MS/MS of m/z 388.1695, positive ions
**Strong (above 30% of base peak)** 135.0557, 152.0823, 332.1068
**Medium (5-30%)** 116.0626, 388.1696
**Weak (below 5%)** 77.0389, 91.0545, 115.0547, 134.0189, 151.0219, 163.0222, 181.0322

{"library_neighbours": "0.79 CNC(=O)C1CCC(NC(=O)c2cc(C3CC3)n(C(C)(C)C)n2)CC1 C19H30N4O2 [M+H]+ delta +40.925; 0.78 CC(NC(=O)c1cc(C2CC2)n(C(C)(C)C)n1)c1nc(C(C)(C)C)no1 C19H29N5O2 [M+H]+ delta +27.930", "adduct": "[M+H]+", "formula": "C20H25N3O3S", "smiles": "CC(C)(C)n1nc(C(=O)NC2CCS(=O)(=O)c3ccccc32)cc1C1CC1", "instrument": "Bruker timsTOF Pro 2", "collision_energy": "stepped 20/40/60 eV", "ccs": "196.4"}
